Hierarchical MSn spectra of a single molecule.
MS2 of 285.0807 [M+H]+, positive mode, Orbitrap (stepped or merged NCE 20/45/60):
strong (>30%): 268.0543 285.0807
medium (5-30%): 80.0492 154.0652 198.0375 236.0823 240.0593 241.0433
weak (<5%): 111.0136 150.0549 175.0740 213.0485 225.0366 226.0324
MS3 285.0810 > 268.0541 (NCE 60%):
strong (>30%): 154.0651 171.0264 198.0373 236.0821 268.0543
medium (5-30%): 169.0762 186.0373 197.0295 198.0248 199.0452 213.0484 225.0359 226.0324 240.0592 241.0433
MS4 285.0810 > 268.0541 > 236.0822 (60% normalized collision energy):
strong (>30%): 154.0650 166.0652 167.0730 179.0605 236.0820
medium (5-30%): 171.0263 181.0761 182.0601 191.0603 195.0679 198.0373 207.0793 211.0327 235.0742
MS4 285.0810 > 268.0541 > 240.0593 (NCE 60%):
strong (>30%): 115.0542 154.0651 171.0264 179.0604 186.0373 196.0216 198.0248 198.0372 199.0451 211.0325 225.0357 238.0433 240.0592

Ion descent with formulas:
C14H13N4OS+ -(H3N)-> C14H10N3OS+ -(S)-> C14H10N3O+
C14H13N4OS+ -(H3N)-> C14H10N3OS+ -(CO)-> C13H10N3S+
formula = C14H12N4OS
smiles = Cc1ccc2[nH]c(N)nc(=O)c2c1Sc1ccncc1
name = Nolatrexed
